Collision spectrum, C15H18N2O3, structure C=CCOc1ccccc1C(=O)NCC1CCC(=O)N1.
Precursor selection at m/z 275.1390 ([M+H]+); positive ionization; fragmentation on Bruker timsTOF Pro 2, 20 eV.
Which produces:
98.0604 (6), 121.0288 (34), 133.0283 (6), 133.0653 (6), 138.0917 (8), 141.0662 (11), 155.1184 (47), 161.0603 (100), 191.0822 (9), 275.1398 (25)
CCS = 162.9
